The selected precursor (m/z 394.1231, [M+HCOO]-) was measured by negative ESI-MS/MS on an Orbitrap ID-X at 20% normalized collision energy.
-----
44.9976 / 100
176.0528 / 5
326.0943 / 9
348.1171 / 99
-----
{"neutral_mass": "349.1249", "formula": "C20H19N3OS", "fragments": "348.1171 C20H18N3OS-", "smiles": "Cn1ccc2cc(NC(=O)CC(c3ccsc3)n3cccc3)ccc21"}
